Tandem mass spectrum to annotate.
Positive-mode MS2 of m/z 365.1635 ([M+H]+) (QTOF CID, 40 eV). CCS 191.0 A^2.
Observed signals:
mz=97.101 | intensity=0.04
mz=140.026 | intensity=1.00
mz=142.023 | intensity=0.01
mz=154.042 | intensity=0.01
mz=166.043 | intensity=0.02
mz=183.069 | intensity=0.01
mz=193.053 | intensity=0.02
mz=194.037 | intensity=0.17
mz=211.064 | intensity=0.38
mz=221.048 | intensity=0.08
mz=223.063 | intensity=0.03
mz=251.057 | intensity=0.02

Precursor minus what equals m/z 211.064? C9H14O2
Which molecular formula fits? C19H25ClN2O3
Rings/DBs: 8
Which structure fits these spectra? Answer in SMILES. N1(c2ccccc2Cl)CCC(NC(=O)COC2CCC(C)CC2)C1=O
What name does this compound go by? N-[1-(2-chlorophenyl)-2-oxopyrrolidin-3-yl]-2-[(4-methylcyclohexyl)oxy]acetamide
